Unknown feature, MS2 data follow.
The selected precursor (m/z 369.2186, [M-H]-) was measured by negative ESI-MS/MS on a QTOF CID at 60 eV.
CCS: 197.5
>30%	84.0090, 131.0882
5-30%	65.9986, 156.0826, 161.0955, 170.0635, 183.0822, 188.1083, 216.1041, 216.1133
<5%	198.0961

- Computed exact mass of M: 370.2256
- Precursor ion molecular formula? C22H29N2O3-
- Fragment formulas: 216.1041 C13H14NO2-, 131.0882 C10H11-, 84.0090 C3H2NO2-
- What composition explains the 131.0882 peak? C10H11-
- Which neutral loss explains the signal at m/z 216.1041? C9H15NO
- Neutral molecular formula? C22H30N2O3
- Calculate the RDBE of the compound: 9
- Functional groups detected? amide, alcohol, benzene ring, pyrrolidine
- Elucidated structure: O=C(CCC1CCC1)NC1CN(C(=O)c2cccc3c2CCCC3)CC1O
